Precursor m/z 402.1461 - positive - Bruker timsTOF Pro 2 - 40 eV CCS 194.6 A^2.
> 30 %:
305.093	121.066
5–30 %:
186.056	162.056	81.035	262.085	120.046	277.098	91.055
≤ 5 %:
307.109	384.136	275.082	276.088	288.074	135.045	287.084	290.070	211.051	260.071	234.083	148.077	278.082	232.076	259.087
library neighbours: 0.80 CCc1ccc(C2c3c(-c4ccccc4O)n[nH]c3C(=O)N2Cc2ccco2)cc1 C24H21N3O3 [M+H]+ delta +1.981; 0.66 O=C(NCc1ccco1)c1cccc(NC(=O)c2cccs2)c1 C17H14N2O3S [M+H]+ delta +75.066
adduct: [M+H]+
candidate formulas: C23H19N3O4 (+3.2 ppm), C12H27N5O6S2 (-3.6 ppm), C14H29Cl2N5O2S (-7.7 ppm), C17H24FN3O5S (-8.1 ppm), C21H19N7S (-8.6 ppm); 140 CHNOPSFCl formulas within 10 ppm
formula: C23H19N3O4
fragments: 305.093 C18H13N2O3+; 277.098 C17H13N2O2+; 262.085 C17H12NO2+; 162.056 C9H8NO2+; 121.066 C8H9O+; 120.046 C7H6NO+; 91.055 C7H7+; 81.035 C5H5O+
diagnostic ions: 91.055 = benzyl/tropylium
groups: lactam; phenol; methoxy; benzene ring; furan; pyrazole
smiles: COc1cccc(C2c3c(-c4ccccc4O)n[nH]c3C(=O)N2Cc2ccco2)c1
